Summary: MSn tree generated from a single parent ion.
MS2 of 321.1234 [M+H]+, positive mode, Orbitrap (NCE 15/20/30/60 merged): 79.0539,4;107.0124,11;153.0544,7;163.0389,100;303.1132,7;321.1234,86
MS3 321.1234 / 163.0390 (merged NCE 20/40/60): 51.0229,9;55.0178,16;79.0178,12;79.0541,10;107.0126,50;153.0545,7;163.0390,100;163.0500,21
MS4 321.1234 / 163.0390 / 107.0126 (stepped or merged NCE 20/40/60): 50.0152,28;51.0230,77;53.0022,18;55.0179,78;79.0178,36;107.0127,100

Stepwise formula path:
C19H17N2O3+, minus C10H10N2 gives C9H7O3+, minus C3H4O gives C6H3O2+
formula: C19H16N2O3
smiles: Cc1ccc2cccc(NC(=O)c3ccc4c(c3)OCCO4)c2n1
name: N-(2-methylquinolin-8-yl)-2,3-dihydro-1,4-benzodioxine-6-carboxamide
